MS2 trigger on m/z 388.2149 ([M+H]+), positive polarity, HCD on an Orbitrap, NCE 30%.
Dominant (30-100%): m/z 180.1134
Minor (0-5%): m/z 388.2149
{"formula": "C20H26FN5O2", "smiles": "Cc1noc(C2CCN(CC(=O)N3CCN(c4ccccc4F)CC3)CC2)n1"}
